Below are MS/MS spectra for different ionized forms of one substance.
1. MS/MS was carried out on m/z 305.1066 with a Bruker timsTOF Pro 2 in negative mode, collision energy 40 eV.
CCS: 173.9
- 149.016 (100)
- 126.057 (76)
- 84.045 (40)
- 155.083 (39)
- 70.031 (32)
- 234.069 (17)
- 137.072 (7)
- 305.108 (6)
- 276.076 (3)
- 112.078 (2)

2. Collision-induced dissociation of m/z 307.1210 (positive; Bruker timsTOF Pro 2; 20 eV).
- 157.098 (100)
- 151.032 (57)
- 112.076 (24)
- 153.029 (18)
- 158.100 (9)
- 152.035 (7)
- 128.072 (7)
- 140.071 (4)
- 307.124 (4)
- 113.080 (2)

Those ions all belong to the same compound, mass 306.1139 from 305.1066 as [M-H]-, 306.1137 from 307.1210 as [M+H]+.
What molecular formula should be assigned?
C16H19ClN2O2
Formula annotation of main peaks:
from the [M-H]- precursor, 155.083 C7H11N2O2-; 149.016 C9H6Cl-; 126.057 C6H8NO2-; 84.045 C4H6NO-; 70.031 C3H4NO-
Structure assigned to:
N-(4-chloro-2,3-dihydro-1H-inden-1-yl)-3-methyl-6-oxopiperidine-3-carboxamide
Annotated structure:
CC1(C(=O)NC2CCc3c(Cl)cccc32)CCC(=O)NC1
